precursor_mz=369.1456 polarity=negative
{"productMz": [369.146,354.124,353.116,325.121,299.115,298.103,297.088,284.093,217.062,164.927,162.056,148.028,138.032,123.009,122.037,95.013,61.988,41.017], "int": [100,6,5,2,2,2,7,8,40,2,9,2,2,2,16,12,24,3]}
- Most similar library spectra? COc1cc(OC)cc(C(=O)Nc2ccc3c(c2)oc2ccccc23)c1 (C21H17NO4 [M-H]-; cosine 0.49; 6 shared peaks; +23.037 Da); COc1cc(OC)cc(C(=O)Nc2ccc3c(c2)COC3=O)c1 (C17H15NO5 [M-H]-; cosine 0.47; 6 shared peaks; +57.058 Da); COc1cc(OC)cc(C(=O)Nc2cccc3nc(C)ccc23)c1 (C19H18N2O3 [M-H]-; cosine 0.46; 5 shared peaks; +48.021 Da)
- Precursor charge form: [M-H]-
- What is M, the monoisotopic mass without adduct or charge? 370.1529
- Which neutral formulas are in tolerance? C20H22N2O5 (0.0 ppm), C14H28Cl2N4O3 (-2.6 ppm), C14H31N2O3PS2 (+4.1 ppm), C10H23FN8O4S (-4.9 ppm); 43 CHNOPSFCl formulas within 5 ppm
- Chemical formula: C20H22N2O5
- For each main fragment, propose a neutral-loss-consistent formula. 353.116 C19H17N2O5-, 297.088 C16H13N2O4-, 284.093 C16H14NO4-, 217.062 C11H9N2O3-, 162.056 C9H8NO2-, 122.037 C7H6O2-
- Output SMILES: COc1cc(OC)cc(C(=O)Nc2ccc(N3CCCC3=O)c(OC)c2)c1
- Which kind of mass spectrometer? Orbitrap ID-X
- Collision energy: stepped or merged NCE 20/45/60
